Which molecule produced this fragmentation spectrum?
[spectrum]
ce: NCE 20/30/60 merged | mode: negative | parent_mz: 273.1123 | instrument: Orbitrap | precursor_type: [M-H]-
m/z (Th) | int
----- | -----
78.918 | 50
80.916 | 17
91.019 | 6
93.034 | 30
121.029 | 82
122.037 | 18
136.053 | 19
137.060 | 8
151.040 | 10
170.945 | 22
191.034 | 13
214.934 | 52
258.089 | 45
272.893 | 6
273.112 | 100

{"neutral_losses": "CH3 (a methyl radical) to 258.089", "formula": "C16H18O4", "smiles": "COc1cc(O)cc(CCc2ccc(OC)c(O)c2)c1", "name": "Gigantol", "main_genus": "Dendrobium"}
